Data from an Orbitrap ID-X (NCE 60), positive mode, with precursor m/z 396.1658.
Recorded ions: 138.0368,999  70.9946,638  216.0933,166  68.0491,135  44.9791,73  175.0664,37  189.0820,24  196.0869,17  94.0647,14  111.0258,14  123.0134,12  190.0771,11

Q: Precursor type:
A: [M+H]+
Q: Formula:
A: C21H22FN5S
Q: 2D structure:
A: Fc1c(-c2ccccc2)ncnc1N1CCN(Cc2csc(C3CC3)n2)CC1
